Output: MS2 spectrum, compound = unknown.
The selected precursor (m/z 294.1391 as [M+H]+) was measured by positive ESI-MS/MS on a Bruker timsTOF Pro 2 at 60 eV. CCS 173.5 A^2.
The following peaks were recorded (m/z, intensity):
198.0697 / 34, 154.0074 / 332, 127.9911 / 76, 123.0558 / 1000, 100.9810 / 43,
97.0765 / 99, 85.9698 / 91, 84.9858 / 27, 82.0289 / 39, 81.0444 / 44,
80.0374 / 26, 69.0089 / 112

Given [M+H]+, one obtains M = 294.1391 - 1.0073 = 293.1318 Da.
Filtering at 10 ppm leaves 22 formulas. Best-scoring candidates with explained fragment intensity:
C13H19N5OS +2.7 ppm, 100%
C11H21FN3O3P +4.7 ppm, 95%
C10H17F2N5O3 +6.4 ppm, 92%
Selected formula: C13H19N5OS (error +2.7 ppm, RDBE 7).
My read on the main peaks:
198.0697 C8H12N3OS+, loss of C5H8N2
127.9911 C3H2N3OS+, loss of C10H18N2
123.0558 C6H7N2O+, loss of C7H13N3S
97.0765 C5H9N2+, loss of C8H11N3OS
81.0444 C4H5N2+, loss of C9H15N3OS
In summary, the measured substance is CCC(CC)c1nnc(NC(=O)c2cc(C)nn2C)s1, of composition C13H19N5OS.
